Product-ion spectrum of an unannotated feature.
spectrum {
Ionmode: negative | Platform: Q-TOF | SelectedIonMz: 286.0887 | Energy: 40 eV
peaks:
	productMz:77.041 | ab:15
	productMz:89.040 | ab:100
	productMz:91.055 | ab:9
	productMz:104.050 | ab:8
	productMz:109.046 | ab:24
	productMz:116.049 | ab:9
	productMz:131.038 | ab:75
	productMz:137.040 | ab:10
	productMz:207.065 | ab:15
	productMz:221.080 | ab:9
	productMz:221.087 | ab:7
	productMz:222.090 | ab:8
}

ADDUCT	[M-H]-
FORMULA	C16H14FNO3
GROUPS	carboxylic acid; amide; benzene ring; aryl fluoride
SMILES	Cc1ccc(F)c(C(=O)NCc2cccc(C(=O)O)c2)c1
